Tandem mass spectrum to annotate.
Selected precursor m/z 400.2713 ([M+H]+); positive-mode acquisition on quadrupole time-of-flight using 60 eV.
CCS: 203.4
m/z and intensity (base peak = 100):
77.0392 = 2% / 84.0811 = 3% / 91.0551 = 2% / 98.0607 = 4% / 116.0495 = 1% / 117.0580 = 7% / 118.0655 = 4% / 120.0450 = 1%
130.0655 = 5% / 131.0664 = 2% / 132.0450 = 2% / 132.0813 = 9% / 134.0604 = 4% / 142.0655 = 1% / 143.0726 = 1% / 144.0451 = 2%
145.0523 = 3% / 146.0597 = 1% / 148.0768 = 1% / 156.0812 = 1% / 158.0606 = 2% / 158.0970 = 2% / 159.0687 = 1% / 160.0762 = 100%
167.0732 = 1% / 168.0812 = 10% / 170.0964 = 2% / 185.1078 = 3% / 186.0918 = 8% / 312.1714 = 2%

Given [M+H]+, one obtains M = 400.2713 - 1.0073 = 399.2640 Da.
10 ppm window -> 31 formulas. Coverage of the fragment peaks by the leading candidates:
C22H33N5O2 +1.5 ppm, 92%
C17H34ClN9 +3.6 ppm, 20%
C17H31F2N9 -7.6 ppm, 20%
C27H33N3 -8.6 ppm, 26%
Anyone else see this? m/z 160.0762 fits C10H10NO+ from C22H33N5O2 but nothing from C27H33N3.
C22H33N5O2 explains the most fragment signal, so it is taken as the formula (+1.5 ppm, 9 rings plus double bonds).
Interpretation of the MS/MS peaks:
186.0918 C12H12NO+, loss of C10H22N4O
168.0812 C12H10N+, loss of C10H24N4O2
160.0762 C10H10NO+, loss of C12H24N4O
132.0813 C9H10N+, loss of C13H24N4O2
130.0655 C9H8N+, loss of C13H26N4O2
118.0655 C8H8N+, loss of C14H26N4O2
117.0580 C8H7N+, loss of C14H27N4O2
Proposed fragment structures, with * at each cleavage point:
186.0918 *C(=O)c1ccccc1N1CCC(*)CC1
Hence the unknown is NC1CCN(c2ccccc2C(=O)NC2CCCN(C(=O)N3CCCC3)C2)CC1, corresponding to C22H33N5O2.
